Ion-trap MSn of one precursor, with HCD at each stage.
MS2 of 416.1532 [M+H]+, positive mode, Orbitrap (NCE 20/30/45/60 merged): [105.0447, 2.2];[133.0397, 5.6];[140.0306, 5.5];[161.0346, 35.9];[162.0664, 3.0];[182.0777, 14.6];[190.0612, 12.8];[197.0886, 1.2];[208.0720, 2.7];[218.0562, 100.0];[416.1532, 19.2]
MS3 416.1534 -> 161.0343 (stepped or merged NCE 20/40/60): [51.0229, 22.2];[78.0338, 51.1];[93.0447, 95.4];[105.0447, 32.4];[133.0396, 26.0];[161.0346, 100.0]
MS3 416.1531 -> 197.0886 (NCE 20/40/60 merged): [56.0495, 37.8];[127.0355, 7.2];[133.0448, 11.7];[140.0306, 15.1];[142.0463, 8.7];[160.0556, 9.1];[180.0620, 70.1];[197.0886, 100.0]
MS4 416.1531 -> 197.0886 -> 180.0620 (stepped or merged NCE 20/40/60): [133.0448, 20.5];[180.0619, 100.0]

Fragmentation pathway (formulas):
C20H20F2N5O3+ -(C12H15F2N3O)-> C8H5N2O2+
C20H20F2N5O3+ -(C10H9N3O3)-> C10H11F2N2+ -(H3N)-> C10H8F2N+
Elemental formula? C20H19F2N5O3. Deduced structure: Cn1c(=O)c2cc(C(=O)NC3CCN(c4ccc(F)cc4F)C3)cnc2n(C)c1=O.
